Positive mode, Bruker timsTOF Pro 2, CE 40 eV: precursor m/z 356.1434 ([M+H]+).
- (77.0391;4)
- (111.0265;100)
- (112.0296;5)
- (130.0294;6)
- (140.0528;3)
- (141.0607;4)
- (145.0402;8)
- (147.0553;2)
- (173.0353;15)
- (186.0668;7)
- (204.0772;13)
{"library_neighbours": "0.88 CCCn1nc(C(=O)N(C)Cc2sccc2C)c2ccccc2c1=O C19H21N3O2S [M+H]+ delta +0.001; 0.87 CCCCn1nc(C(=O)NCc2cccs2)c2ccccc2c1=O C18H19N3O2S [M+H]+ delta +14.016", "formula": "C19H21N3O2S", "rdbe": "11", "smiles": "CC(c1cccs1)N(C)C(=O)c1nn(C(C)C)c(=O)c2ccccc12", "name": "N-methyl-4-oxo-3-(propan-2-yl)-N-[1-(thiophen-2-yl)ethyl]-3,4-dihydrophthalazine-1-carboxamide"}
